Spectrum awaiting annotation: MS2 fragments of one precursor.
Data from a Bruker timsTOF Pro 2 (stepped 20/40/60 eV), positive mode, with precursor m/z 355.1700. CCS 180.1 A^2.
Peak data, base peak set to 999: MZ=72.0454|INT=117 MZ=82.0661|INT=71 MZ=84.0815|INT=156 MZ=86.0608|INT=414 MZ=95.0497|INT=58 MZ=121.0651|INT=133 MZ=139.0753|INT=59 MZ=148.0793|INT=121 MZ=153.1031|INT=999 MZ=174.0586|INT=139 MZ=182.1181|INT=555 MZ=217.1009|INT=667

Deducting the [M+H]+ adduct from the precursor gives 355.1700 - 1.0073 = 354.1627 Da.
Only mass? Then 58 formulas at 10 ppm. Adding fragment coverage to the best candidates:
C12H21F3N6O3 0.0 ppm, 97%
C15H23FN6OS -3.1 ppm, 100%
C17H26N2O4S +3.9 ppm, 100%
C12H24F2N6O2S -6.3 ppm, 100%
C11H27N6O3PS +6.9 ppm, 100%
Parsimony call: C17H26N2O4S (+3.9 ppm, RDBE 6) beats C15H23FN6OS, which covers the fragments equally but needs more heteroatom kinds.
Here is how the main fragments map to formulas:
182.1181 C10H16NO2+, loss of C7H11NO2S
174.0586 C7H12NO2S+, loss of C10H15NO2
153.1031 C8H13N2O+, loss of C9H14O3S
148.0793 C6H14NOS+, loss of C11H13NO3
121.0651 C8H9O+, loss of C9H18N2O3S
86.0608 C4H8NO+, loss of C13H19NO3S
84.0815 C5H10N+, loss of C12H17NO4S
Substructure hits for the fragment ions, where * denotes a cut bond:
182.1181 *N1CCOCC1c1ccc(CC)o1
174.0586 *C(=O)NCC1(S(C)=O)CCC1
148.0793 *NCC1(S(C)=O)CCC1
121.0651 *CC(*)c1ccc(CC)o1
Match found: C17H26N2O4S / C1(c2ccc(CC)o2)COCCN1C(=O)NCC1(S(C)=O)CCC1
